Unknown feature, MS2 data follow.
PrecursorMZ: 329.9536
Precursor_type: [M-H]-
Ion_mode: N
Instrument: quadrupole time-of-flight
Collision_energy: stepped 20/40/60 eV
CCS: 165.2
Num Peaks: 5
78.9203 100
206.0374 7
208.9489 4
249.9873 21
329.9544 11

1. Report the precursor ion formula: C12H10BrClNO3-
2. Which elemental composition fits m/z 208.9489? C8H4BrNO-
3. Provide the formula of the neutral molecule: C12H11BrClNO3
4. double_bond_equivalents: 7
5. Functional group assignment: carboxylic acid, amide, benzene ring, aryl chloride, aryl bromide
6. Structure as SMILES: O=C(O)CN(C(=O)c1cc(Cl)cc(Br)c1)C1CC1
